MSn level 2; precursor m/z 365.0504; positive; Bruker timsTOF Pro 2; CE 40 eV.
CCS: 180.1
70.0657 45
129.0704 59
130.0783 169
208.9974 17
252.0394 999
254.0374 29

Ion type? [M+H]+. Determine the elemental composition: C16H17BrN2O3. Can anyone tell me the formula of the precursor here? C16H18BrN2O3+. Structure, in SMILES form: O=C(O)c1coc(CN2CCC(c3ccccc3Br)CC2)n1.
